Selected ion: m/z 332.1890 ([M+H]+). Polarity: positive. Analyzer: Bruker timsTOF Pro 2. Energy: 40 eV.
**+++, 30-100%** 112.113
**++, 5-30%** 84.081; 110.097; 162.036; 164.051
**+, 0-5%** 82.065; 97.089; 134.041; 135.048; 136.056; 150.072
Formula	C17H22FN5O
Groups	amide, tertiary amine, benzene ring, piperidine, aryl fluoride
Smiles	CCN1CCC(N(C)C(=O)c2cn(-c3ccc(F)cc3)nn2)CC1
Name	N-(1-ethylpiperidin-4-yl)-1-(4-fluorophenyl)-N-methyl-1H-1,2,3-triazole-4-carboxamide
